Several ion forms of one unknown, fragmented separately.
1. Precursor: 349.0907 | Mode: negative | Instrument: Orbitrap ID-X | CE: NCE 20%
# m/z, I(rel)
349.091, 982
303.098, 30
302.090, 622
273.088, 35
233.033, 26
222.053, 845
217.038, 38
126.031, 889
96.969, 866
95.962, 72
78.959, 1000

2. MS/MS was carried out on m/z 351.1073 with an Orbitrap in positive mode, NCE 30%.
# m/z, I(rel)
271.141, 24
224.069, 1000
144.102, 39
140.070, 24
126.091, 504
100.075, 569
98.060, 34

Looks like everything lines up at 350.0980 from 349.0907 as [M-H]-, 350.1000 from 351.1073 as [M+H]+ neutral.
FORMULA	C11H19N4O7P
FRAGMENTS	from the [M-H]- precursor, 302.090 C11H17N3O5P-, 222.053 C7H13NO5P-, 126.031 C4H4N3O2-, 96.969 H2O4P-, 78.959 O3P-
SMILES	Cc1ncc([N+](=O)[O-])n1CC(CN1CCOCC1)OP(=O)(O)O
NAME	Dextrorotation nimorazole phosphate ester
